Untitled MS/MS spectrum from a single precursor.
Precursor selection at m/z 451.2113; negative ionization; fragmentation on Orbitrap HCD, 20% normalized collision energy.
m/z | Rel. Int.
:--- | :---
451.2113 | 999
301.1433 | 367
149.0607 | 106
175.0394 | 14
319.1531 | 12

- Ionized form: [M-H]-
- what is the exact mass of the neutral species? 452.2199
- Parent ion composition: C27H31O6-
- Fragment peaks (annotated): 301.1433 C18H21O4-, 149.0607 C9H9O2-
- Formula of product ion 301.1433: C18H21O4-
- Interpret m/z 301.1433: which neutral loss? C9H10O2
- MolecularFormula: C27H32O6
- How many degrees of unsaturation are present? 12
- Which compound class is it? Flavans
- Anyone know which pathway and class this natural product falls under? Shikimates and Phenylpropanoids / Flavonoids
- Substructure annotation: ketone, phenol, methoxy, benzene ring, prenyl
- Putative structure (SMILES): C=C(C)C(CC=C(C)C)Cc1c(O)cc(OC)c2c1OC(c1ccc(O)cc1OC)CC2=O
- Name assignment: (2S)-2'-methoxykurarinone
